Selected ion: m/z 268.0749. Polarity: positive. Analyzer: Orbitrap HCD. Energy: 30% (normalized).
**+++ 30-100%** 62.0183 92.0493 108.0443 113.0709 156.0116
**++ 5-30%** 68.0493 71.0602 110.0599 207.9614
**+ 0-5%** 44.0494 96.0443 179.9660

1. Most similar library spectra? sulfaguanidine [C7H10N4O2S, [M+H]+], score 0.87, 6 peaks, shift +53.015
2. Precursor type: [M+H]+
3. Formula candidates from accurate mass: C11H13N3O3S (-0.5 ppm), C10H15ClFNO4 (+1.0 ppm), C14H9F4N (+1.9 ppm), C19H9NO (-3.0 ppm); 14 CHNOPSFCl formulas within 5 ppm
4. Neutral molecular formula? C11H13N3O3S
5. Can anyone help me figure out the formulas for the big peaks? 156.0116 C6H6NO2S+, 113.0709 C5H9N2O+, 92.0493 C6H6N+
6. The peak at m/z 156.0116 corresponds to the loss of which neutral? C5H8N2O
7. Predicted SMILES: Cc1noc(NS(=O)(=O)c2ccc(N)cc2)c1C
8. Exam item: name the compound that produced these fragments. sulfisoxazole
